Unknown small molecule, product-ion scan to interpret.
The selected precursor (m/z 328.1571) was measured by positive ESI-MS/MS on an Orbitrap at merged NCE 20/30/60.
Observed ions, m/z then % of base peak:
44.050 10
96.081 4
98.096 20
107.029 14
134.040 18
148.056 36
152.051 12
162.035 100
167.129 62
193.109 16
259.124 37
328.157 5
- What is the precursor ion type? [M+H]+
- What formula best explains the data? C17H18FN5O
- Output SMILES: O=C(c1cc2cc(F)ccc2[nH]1)N1CCCC(Cn2ccnn2)C1
